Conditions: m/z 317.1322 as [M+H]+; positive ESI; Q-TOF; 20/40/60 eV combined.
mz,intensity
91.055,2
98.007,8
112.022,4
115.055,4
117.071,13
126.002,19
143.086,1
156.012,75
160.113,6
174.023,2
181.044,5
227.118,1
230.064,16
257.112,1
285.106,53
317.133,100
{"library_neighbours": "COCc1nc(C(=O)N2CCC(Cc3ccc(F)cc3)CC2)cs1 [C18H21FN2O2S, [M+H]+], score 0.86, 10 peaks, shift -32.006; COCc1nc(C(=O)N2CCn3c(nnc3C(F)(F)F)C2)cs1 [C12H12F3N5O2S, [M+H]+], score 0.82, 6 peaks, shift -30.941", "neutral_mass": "316.1245", "formula": "C17H20N2O2S", "precursor_ion": "C17H21N2O2S+", "fragments": "285.106 C16H17N2OS+; 156.012 C6H6NO2S+; 126.002 C5H4NOS+; 117.071 C9H9+; 98.007 C4H4NS+", "neutral_losses": "CH4O (methanol) to 285.106", "smiles": "COCc1nc(C(=O)N2CCC(c3ccccc3)CC2)cs1"}
